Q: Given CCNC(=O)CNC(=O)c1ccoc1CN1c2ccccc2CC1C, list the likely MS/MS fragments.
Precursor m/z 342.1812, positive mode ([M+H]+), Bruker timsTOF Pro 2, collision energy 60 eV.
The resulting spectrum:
strong (>30%): 109.0292 118.0660
medium (5-30%): 81.0335 86.0606 117.0579 132.0819 136.0401 143.0738 152.0693 168.0813 169.0880 180.0813 199.0632 207.0682 208.0748 224.0711
